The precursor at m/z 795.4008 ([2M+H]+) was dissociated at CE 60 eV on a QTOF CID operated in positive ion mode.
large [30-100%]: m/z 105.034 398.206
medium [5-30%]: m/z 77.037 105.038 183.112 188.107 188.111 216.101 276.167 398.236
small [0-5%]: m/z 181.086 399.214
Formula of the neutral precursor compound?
C20H26F3N3O2
Any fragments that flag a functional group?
105.034 = benzoyl, 77.037 = phenyl
How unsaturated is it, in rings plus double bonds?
8
Write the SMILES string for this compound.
CC(N1CCN(C(=O)C2CCN(C(=O)c3ccccc3)CC2)CC1)C(F)(F)F
Any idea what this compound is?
1-(1-benzoylpiperidine-4-carbonyl)-4-(1,1,1-trifluoropropan-2-yl)piperazine
